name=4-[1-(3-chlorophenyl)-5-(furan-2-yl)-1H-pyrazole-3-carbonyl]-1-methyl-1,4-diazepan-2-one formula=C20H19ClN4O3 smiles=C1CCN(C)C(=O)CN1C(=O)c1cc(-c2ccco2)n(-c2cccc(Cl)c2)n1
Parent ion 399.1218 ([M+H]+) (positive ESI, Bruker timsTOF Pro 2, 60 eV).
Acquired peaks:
ABUNDANT, above 30% of base peak: m/z 179.0610 [C12H7N2+]; 180.0679; 208.0642; 271.0275 [C14H8ClN2O2+]
LESS ABUNDANT, 5-30%: m/z 106.0294 [C6H4NO+]; 236.0586; 270.0438 [C14H9ClN3O+]; 284.0600 [C15H11ClN3O+]
Ion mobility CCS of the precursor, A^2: 192.2
